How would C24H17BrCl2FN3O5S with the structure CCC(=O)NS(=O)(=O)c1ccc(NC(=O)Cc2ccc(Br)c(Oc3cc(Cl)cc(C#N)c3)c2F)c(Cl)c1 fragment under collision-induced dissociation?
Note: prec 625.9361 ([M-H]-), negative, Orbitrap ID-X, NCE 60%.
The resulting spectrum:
{"peakList": {"72.0448": [2, "C3H6NO-"],"78.9183": [100, "Br-"],"151.9901": 16,"167.9849": 12,"258.0116": 14}}
